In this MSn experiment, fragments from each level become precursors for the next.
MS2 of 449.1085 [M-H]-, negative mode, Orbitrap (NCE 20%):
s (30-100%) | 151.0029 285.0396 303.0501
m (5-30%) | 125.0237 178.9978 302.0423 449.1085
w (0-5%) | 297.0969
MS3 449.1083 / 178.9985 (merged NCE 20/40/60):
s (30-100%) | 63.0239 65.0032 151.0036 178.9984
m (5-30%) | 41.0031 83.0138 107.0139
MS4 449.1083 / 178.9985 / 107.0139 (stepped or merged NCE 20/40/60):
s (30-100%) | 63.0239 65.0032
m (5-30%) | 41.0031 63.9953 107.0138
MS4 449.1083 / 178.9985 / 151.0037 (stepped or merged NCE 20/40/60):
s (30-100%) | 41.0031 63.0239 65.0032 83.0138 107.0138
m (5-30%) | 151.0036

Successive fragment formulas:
C21H21O11-, minus C13H18O6 gives C8H3O5-, minus C2O3 gives C6H3O2-
C21H21O11-, minus C13H18O6 gives C8H3O5-, minus CO gives C7H3O4-
Q: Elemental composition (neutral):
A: C21H22O11
Q: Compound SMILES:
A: CC1OC(OC2C(=O)c3c(O)cc(O)cc3OC2c2ccc(O)c(O)c2)C(O)C(O)C1O
Q: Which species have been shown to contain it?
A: Smilax glabra, Vitis vinifera, Hypericum perforatum and others
